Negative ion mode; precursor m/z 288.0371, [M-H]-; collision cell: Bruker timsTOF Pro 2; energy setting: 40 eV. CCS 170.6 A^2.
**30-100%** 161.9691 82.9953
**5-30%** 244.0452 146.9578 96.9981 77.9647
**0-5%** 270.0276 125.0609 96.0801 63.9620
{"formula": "C11H15NO4S2", "smiles": "O=C(O)CC1CCC(NS(=O)(=O)c2cccs2)C1", "name": "rac-2-[(1R,3S)-3-(thiophene-2-sulfonamido)cyclopentyl]acetic acid"}
